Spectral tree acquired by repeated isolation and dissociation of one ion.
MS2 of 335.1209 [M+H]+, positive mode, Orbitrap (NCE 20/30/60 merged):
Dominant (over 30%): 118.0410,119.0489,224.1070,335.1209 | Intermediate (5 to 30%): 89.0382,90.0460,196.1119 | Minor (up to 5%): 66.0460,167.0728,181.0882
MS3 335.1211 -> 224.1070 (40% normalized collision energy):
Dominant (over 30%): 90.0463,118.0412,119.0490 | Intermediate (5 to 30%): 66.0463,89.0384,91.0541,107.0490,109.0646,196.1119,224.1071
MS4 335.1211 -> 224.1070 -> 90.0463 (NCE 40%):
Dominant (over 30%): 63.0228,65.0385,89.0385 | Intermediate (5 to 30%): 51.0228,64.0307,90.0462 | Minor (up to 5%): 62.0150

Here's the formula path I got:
C20H19N2OS+ -(C5H5NS)-> C15H14NO+ -(C8H8NO)-> C7H6+
Question: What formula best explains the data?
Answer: C20H18N2OS
Question: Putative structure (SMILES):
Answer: Cc1ccc(NC(=O)c2ccc(CSc3ccccn3)cc2)cc1
Question: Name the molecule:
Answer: N-(4-methylphenyl)-4-[(2-pyridinylthio)methyl]benzamide
